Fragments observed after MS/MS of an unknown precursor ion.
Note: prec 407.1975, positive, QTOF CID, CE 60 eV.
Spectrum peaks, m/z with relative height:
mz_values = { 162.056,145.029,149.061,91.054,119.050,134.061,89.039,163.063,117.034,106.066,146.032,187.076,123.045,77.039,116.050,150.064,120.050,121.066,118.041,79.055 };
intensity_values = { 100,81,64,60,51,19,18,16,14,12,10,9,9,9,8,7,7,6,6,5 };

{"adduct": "[M+H]+", "formula": "C24H26N2O4", "smiles": "NC(=O)Cc1ccc(C(=O)N2Cc3cc4c(cc3C3(CCCC3)C2)OCCO4)cc1"}
